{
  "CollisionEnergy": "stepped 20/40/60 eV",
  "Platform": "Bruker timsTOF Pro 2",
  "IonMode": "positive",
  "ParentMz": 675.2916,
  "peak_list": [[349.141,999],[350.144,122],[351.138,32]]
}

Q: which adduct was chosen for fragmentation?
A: [2M+Na]+
Q: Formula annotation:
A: C15H23ClN4O2
